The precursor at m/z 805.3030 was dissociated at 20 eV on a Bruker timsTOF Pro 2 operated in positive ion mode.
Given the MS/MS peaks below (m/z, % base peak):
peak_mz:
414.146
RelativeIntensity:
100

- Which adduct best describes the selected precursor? [2M+Na]+
- Determine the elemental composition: C19H25N3O4S
